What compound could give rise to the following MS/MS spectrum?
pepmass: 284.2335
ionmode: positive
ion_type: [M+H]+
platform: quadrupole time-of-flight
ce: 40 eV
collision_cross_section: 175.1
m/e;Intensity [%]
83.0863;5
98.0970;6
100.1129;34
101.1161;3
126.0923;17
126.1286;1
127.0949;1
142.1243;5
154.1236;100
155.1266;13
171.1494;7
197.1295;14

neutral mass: 283.2260
precursor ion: C15H30N3O2+
fragments: 154.1236 C9H16NO+; 126.0923 C7H12NO+; 100.1129 C6H14N+
formula: C15H29N3O2
rdbe: 3
groups: amide, urea
smiles: CC(C)C(C)NC(=O)NCCC(=O)N1CCCCCC1
